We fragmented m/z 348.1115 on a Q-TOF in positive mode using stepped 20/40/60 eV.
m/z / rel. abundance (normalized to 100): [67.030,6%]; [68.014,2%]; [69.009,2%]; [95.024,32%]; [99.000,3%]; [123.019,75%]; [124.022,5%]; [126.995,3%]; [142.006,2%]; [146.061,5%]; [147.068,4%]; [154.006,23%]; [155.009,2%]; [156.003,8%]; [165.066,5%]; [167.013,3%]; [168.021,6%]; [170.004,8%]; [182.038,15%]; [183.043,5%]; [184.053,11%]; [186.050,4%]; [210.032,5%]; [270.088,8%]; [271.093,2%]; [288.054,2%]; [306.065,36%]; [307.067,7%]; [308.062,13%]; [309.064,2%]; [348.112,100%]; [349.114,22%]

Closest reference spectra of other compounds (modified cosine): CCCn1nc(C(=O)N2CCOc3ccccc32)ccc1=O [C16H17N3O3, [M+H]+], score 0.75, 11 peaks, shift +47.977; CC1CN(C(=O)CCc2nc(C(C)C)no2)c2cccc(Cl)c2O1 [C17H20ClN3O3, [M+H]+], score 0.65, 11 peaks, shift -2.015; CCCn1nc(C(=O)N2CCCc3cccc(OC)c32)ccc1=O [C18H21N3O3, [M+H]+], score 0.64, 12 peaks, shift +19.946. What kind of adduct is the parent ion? [M+H]+. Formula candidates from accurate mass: C17H18ClN3O3 (+1.6 ppm), C13H22ClF3NO2P (+3.9 ppm), C10H17N7O5S (+8.7 ppm); 84 CHNOPSFCl formulas within 10 ppm. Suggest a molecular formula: C17H18ClN3O3. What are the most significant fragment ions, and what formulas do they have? 306.065 C14H13ClN3O3+; 182.038 C9H9ClNO+; 154.006 C7H5ClNO+; 123.019 C5H3N2O2+; 95.024 C4H3N2O+. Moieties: amide; benzene ring; aryl chloride. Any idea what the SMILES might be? CCCn1nc(C(=O)N2CC(C)Oc3c(Cl)cccc32)ccc1=O.
